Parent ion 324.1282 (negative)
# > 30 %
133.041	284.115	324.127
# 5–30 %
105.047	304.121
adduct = [M-H]-
formula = C14H17F2N5O2
fragments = 304.121 C14H15FN5O2-, 284.115 C14H14N5O2-, 133.041 C7H5N2O-
smiles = CN(Cc1cnn(C)c1)C(=O)Nc1cccc(OCC(F)F)n1
instrument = Bruker timsTOF Pro 2
collision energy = 20/40/60 eV combined
ccs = 174.9
